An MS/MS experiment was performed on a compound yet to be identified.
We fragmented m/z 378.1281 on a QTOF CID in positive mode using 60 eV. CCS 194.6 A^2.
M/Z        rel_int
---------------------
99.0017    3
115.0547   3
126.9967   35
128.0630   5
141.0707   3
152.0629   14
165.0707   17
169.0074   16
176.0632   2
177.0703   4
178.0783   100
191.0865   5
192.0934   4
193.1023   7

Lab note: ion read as [M+H]+, so M = 378.1281 - 1.0073 = 377.1208 Da.
Tolerance 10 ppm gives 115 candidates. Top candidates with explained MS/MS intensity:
C18H20FN3O3S -0.3 ppm, 100%
C19H24NO3PS -1.7 ppm, 100%
C20H24ClNO2S -2.1 ppm, 100%
C12H21FN7O2PS +2.4 ppm, 100%
C21H19N3O2S +2.7 ppm, 100%
Parsimony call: C21H19N3O2S (+2.7 ppm, RDBE 14) beats C18H20FN3O3S, which covers the fragments equally but needs more heteroatom kinds.
Proposed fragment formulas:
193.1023 C15H13+, loss of C6H7N3O2S
192.0934 C15H12+, loss of C6H8N3O2S
191.0865 C15H11+, loss of C6H9N3O2S
178.0783 C14H10+, loss of C7H10N3O2S
169.0074 C6H5N2O2S+, loss of C15H15N
165.0707 C13H9+, loss of C8H11N3O2S
152.0629 C12H8+, loss of C9H12N3O2S
128.0630 C10H8+, loss of C11H12N3O2S
126.9967 C4H3N2OS+, loss of C17H17NO
Interpreted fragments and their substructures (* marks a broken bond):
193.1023 *CC=C(CC*)c1cccc2ccccc12
192.0934 *CC=C(CC*)c1cccc2ccccc12
191.0865 *CC=C(CC*)c1cccc2ccccc12
169.0074 *C(=O)c1csc(NC(C)=O)n1
Here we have N-{4-[4-(naphthalen-1-yl)-1,2,3,6-tetrahydropyridine-1-carbonyl]-1,3-thiazol-2-yl}acetamide, C21H19N3O2S, whose SMILES is CC(=O)Nc1nc(C(=O)N2CC=C(c3cccc4ccccc34)CC2)cs1.
